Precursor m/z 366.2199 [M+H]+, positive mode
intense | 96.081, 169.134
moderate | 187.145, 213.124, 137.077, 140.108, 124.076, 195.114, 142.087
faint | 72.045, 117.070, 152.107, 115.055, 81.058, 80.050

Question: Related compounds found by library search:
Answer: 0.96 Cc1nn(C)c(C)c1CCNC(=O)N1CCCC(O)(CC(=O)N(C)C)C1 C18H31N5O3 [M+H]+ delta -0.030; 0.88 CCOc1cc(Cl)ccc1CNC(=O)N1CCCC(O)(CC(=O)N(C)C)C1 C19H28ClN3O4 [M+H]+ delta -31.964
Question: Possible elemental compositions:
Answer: C19H31N3O2S (-2.9 ppm), C19H28FN3O3 (+3.2 ppm), C17H30F3N3S (+3.8 ppm), C15H27N9S (+4.4 ppm); 36 CHNOPSFCl formulas within 10 ppm
Question: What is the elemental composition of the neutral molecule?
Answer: C19H28FN3O3
Question: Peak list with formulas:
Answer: 213.124 C10H17N2O3+; 187.145 C9H19N2O2+; 169.134 C9H17N2O+; 137.077 C9H10F+; 96.081 C6H10N+
Question: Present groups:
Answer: amide, alcohol, urea, benzene ring, piperidine, aryl fluoride
Question: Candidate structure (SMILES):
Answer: O=C(NC(C)c1ccc(C)c(F)c1)N1CCCC(O)(CC(=O)N(C)C)C1
Question: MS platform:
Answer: Bruker timsTOF Pro 2
Question: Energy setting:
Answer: 40 eV
